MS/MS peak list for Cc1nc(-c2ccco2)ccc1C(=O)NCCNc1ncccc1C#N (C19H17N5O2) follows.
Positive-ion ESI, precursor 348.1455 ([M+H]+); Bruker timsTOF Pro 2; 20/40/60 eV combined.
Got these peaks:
strong (>30%): 186.056
medium (5-30%): 103.055 130.066 131.050 158.061 348.146
weak (<5%): 77.039 140.050 146.072
CCS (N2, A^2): 186.4
